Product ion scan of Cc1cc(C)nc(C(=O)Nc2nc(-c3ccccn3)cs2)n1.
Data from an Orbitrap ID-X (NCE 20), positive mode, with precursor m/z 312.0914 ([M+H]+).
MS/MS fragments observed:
+++ (>30%): [312.0912 [C15H14N5OS+]]
++ (5-30%): [109.0757 [C6H9N2+],204.0224 [C9H6N3OS+]]
+ (<5%): [125.0706]
